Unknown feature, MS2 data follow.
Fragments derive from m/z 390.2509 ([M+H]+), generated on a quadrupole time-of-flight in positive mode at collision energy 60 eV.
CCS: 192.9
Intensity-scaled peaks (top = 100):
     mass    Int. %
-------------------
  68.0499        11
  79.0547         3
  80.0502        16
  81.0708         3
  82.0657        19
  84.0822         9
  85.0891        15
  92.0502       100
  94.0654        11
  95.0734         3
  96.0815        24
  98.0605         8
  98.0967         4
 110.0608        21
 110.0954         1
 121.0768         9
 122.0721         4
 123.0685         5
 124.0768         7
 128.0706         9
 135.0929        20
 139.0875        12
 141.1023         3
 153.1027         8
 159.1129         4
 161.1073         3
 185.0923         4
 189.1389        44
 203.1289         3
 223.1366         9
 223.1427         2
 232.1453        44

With [M+H]+ as the ion type, we get M = 390.2509 - 1.0073 = 389.2436.
How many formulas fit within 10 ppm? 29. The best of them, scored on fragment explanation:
C18H36N3O4P -1.8 ppm, 89%
C20H31N5O3 +2.4 ppm, 100%
C14H32N9O2P +5.0 ppm, 99%
C15H29F2N9O -6.9 ppm, 89%
C25H31N3O -7.9 ppm, 96%
Chosen: C20H31N5O3. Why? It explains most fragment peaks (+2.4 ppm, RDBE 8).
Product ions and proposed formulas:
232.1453 C13H18N3O+, loss of C7H14N2O2
189.1389 C12H17N2+, loss of C8H15N3O3
110.0608 C6H8NO+, loss of C14H24N4O2
96.0815 C6H10N+, loss of C14H22N4O3
92.0502 C6H6N+, loss of C14H26N4O3
Cleavage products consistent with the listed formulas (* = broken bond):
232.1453 *C(=O)NCC1CCN(Cc2ccncc2)CC1
189.1389 *CC1CCN(Cc2ccncc2)CC1
92.0502 *Cc1ccncc1
What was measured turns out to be C1CC(CNC(=O)N2CC(O)C(CC(=O)NC)C2)CCN1Cc1ccncc1, i.e. C20H31N5O3.
